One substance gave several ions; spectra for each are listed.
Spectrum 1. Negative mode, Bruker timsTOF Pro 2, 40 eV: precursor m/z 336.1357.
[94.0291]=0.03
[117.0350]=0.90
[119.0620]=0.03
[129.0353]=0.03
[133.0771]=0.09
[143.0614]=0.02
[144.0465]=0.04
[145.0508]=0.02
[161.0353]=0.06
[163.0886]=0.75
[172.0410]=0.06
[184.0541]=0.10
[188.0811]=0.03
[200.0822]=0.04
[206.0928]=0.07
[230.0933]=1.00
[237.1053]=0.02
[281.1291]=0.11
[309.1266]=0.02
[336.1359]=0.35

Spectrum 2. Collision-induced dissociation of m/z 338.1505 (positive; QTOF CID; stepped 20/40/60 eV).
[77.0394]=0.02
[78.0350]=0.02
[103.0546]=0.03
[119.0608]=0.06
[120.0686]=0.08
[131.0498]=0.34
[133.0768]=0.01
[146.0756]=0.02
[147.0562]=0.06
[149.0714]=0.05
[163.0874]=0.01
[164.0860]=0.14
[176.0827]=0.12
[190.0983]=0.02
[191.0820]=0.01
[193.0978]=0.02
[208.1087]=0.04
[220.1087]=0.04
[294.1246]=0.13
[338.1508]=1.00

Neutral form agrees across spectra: 337.1430 from 336.1357 as [M-H]-, 337.1432 from 338.1505 as [M+H]+.
{"formula": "C19H19N3O3", "fragments": "from the [M-H]- precursor, 206.0928 C10H12N3O2-, 172.0410 C10H6NO2-, 163.0886 C9H11N2O-, 133.0771 C8H9N2-, 117.0350 C8H5O-", "smiles": "C1CN(c2ccc(C(=O)NCc3cc4ccccc4o3)cn2)CCO1"}
